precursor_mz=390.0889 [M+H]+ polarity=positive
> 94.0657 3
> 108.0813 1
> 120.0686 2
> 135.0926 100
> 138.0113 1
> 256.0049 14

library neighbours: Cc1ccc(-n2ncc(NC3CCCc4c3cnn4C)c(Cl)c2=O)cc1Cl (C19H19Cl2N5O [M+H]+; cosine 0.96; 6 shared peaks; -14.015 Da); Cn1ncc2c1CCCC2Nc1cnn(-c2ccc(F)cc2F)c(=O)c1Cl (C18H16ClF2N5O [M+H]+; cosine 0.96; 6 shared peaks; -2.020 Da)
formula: C18H17Cl2N5O
fragments: 256.0049 C10H8Cl2N3O+; 94.0657 C6H8N+
smiles: Cn1ncc2c1CCCC2Nc1cnn(-c2ccc(Cl)cc2)c(=O)c1Cl
instrument: Bruker timsTOF Pro 2
collision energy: stepped 20/40/60 eV
ccs: 195.6
